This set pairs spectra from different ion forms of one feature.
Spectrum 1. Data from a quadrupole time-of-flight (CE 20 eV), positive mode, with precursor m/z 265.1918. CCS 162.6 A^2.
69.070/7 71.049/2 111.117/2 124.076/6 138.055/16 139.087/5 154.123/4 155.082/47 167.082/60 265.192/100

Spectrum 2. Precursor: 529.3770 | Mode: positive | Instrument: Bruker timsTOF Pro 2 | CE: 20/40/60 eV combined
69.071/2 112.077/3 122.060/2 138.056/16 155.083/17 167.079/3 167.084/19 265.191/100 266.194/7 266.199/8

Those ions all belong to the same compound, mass 264.1845 from 265.1918 as [M+H]+, 264.1849 from 529.3770 as [2M+H]+.
Q: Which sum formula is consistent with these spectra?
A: C15H24N2O2
Q: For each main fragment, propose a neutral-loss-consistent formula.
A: from the [M+H]+ precursor, 167.082 C8H11N2O2+; 155.082 C7H11N2O2+; 138.055 C7H8NO2+; 124.076 C7H10NO+; 69.070 C5H9+
Q: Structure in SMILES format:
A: CCC1CCCCCN1C(=O)c1cc(C(C)C)on1
Q: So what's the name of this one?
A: 2-ethyl-1-[5-(propan-2-yl)-1,2-oxazole-3-carbonyl]azepane
